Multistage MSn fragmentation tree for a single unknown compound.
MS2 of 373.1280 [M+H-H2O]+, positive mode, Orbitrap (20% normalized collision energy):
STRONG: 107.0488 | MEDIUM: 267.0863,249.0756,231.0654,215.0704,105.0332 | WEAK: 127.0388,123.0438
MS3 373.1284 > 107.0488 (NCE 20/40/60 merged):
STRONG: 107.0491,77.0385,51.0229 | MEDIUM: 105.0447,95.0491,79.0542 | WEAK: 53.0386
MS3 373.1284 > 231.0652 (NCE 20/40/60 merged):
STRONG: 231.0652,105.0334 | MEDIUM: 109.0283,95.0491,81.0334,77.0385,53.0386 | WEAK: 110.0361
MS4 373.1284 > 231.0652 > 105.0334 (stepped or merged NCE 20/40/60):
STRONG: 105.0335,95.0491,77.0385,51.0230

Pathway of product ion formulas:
C20H21O7+ -(C13H14O6)-> C7H7O+
C20H21O7+ -(C7H10O3)-> C13H11O4+ -(C6H6O3)-> C7H5O+
Give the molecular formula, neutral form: C20H22O8
What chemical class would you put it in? Organic oxygen compounds > Organooxygen compounds > Carbohydrates and carbohydrate conjugates
Proposed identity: Populin
Output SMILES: O=C(OCC1OC(Oc2ccccc2CO)C(O)C(O)C1O)c1ccccc1
